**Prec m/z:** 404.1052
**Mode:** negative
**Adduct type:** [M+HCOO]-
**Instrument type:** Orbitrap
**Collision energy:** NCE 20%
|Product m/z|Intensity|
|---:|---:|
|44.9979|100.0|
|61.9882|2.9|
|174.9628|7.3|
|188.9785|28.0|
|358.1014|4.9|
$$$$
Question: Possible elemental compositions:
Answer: C15H22ClN3O3S (-0.1 ppm), C13H16ClF2N7O (-0.8 ppm), C16H14F5N3O (+3.6 ppm), C17H23Cl2NO3 (+4.2 ppm), C13H21N5O3S2 (-4.4 ppm); 47 CHNOPSFCl formulas within 5 ppm
Question: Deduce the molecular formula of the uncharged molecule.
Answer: C15H22ClN3O3S
Question: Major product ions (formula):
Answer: 358.1014 C15H21ClN3O3S-, 188.9785 C7H6ClO2S-, 174.9628 C6H4ClO2S-
Question: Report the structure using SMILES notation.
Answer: CCN1CCN(C(=O)NCCS(=O)(=O)c2ccc(Cl)cc2)CC1
